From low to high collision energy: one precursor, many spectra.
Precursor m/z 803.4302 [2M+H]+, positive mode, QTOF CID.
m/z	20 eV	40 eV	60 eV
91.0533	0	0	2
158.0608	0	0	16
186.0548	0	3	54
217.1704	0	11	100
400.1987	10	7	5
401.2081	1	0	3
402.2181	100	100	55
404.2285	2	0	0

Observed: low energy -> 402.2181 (C25H28N3O2+) base peak; high energy -> 217.1704 (C14H21N2+) base peak.
fragments: 402.2181 C25H28N3O2+; 217.1704 C14H21N2+; 186.0548 C11H8NO2+; 158.0608 C10H8NO+
formula: C25H27N3O2
smiles: O=C(Cc1cc2ccccc2[nH]c1=O)N1CCC2(CCN(Cc3ccccc3)C2)C1
